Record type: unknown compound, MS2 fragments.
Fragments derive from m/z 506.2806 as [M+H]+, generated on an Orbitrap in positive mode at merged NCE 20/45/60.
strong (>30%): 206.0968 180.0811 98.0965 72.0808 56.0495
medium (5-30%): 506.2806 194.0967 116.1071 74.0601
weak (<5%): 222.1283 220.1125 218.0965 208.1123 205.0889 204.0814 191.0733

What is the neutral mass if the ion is [M+H]+? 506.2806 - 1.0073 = 505.2733 Da.
5 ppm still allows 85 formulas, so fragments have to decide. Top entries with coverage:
C24H37FN7O2P +0.6 ppm, 100%
C33H35N3O2 +0.8 ppm, 100%
C30H36FN3O3 -1.5 ppm, 100%
C23H33F2N9O2 +1.6 ppm, 100%
Rather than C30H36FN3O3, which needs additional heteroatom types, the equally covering C33H35N3O2 is selected (+0.8 ppm, RDBE 18).
Top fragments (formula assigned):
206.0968 C15H12N+, loss of C18H24N2O2
194.0967 C14H12N+, loss of C19H24N2O2
191.0733 C14H9N+, loss of C19H27N2O2
180.0811 C13H10N+, loss of C20H26N2O2
116.1071 C6H14NO+, loss of C27H22N2O
98.0965 C6H12N+, loss of C27H24N2O2
74.0601 C3H8NO+, loss of C30H28N2O
72.0808 C4H10N+, loss of C29H26N2O2
56.0495 C3H6N+, loss of C30H30N2O2
Matched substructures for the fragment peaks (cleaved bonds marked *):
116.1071 *CC(O)CNC(C)C
98.0965 *CC(*)CNC(C)C
74.0601 *CC(O)CN*
72.0808 *CNC(C)C
Correct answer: c12ccccc1n(CC(Cn1c3ccccc3c3ccccc31)OCC(O)CNC(C)C)c1ccccc21 with formula C33H35N3O2
